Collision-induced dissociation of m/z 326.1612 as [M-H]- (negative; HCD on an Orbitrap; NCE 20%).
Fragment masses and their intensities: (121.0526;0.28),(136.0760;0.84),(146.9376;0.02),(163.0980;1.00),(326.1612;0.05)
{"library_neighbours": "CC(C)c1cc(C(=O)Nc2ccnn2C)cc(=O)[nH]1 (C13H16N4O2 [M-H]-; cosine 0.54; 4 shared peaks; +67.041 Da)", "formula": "C17H21N5O2", "smiles": "COc1ccc(C)cc1NC(=O)Nc1cnc(N2CCCC2)nc1"}
